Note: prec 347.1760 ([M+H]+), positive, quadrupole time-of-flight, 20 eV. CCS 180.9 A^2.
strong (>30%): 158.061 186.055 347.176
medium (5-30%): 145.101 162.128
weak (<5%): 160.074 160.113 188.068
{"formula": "C22H22N2O2", "smiles": "C=C1c2ccccc2C(=O)N1CC(=O)N1CCCC1c1cccc(C)c1", "name": "3-methylidene-2-{2-[2-(3-methylphenyl)pyrrolidin-1-yl]-2-oxoethyl}-2,3-dihydro-1H-isoindol-1-one"}
